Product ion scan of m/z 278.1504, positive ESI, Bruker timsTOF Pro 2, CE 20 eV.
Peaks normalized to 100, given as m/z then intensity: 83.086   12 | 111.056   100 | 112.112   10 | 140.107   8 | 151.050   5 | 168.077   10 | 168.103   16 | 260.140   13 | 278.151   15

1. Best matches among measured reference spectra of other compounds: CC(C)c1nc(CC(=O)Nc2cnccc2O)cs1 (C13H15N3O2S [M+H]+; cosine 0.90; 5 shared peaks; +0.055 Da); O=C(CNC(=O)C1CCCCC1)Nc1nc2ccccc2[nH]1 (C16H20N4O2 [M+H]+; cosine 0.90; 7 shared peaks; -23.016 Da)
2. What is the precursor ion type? [M+H]+
3. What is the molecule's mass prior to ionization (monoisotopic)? 277.1426
4. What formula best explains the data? C14H19N3O3
5. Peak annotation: 260.140 C14H18N3O2+, 168.103 C9H14NO2+, 168.077 C7H10N3O2+, 151.050 C7H7N2O2+, 140.107 C8H14NO+, 112.112 C7H14N+, 111.056 C5H7N2O+, 83.086 C6H11+
6. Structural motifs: amide, pyridine
7. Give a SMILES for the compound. c1ccc(O)c(NC(=O)CNC(=O)C2CCCCC2)n1
8. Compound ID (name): 2-(cyclohexylformamido)-N-(3-hydroxypyridin-2-yl)acetamide
